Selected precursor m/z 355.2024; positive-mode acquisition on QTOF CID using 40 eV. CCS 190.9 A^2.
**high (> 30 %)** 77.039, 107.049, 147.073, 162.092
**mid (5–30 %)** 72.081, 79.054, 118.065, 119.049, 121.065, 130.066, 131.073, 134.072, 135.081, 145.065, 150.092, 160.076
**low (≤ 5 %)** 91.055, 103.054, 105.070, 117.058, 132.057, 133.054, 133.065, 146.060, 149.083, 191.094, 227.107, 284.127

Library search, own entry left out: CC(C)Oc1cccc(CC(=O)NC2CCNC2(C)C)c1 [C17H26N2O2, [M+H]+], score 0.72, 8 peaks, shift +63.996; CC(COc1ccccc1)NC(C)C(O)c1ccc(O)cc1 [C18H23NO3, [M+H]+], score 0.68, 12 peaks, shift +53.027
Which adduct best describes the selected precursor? [M+H]+
What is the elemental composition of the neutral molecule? C21H26N2O3
Proposed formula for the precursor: C21H27N2O3+
Q: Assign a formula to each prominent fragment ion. 162.092 C10H12NO+, 150.092 C9H12NO+, 135.081 C9H11O+, 131.073 C9H9N+, 121.065 C8H9O+, 107.049 C7H7O+, 79.054 C6H7+, 77.039 C6H5+
Are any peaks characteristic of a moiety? 77.039 = phenyl
Tentative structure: COc1ccc(C(CNC(=O)COc2ccccc2)N2CCCC2)cc1
Give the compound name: N-[2-(4-methoxyphenyl)-2-(pyrrolidin-1-yl)ethyl]-2-phenoxyacetamide
